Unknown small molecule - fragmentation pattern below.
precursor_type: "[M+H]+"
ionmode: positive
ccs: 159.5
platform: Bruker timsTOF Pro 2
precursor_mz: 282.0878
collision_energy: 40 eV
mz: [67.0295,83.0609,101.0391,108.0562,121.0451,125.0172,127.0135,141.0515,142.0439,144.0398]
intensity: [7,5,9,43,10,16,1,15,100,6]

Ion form [M+H]+; neutral M computed as 282.0878 - 1.0073 = 281.0805.
32 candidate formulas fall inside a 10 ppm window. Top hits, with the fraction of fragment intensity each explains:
C7H13ClFN7O2 +0.7 ppm, 100%
C10H14F3N3OS -1.6 ppm, 96%
C12H12FN3O4 -2.4 ppm, 93%
C13H13F2N3S +2.5 ppm, 100%
C10H11F4N3O2 +6.3 ppm, 95%
Tied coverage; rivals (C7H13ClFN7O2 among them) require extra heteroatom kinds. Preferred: C13H13F2N3S, +2.5 ppm, RDBE 8.
Main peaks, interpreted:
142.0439 C5H8N3S+, loss of C8H6F2
141.0515 C8H7F2+, loss of C5H7N3S
125.0172 C5H5N2S+, loss of C8H9F2N
121.0451 C8H6F+, loss of C5H8FN3S
108.0562 C5H6N3+, loss of C8H8F2S
101.0391 C8H5+, loss of C5H9F2N3S
This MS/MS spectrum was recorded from Cc1cc(N)nc(SC(C)c2c(F)cccc2F)n1, which has the formula C13H13F2N3S.
Why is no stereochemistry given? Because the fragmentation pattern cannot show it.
